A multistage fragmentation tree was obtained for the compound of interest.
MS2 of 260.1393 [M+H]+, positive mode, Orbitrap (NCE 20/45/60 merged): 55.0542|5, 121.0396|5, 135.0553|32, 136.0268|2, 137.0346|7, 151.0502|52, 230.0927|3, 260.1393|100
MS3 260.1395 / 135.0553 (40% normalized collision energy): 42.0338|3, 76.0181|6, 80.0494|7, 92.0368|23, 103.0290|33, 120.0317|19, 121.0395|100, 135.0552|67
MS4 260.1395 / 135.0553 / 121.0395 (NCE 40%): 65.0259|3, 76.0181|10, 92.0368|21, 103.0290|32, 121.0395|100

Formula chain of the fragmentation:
C14H18N3O2+, minus C7H11NO gives C7H7N2O+, minus CH2 gives C6H5N2O+
1. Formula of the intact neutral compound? C14H17N3O2
2. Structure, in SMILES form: COc1cc(-c2noc(C(C)(C)C3CC3)n2)ccn1
3. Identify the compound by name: 4-[5-(2-cyclopropylpropan-2-yl)-1,2,4-oxadiazol-3-yl]-2-methoxypyridine
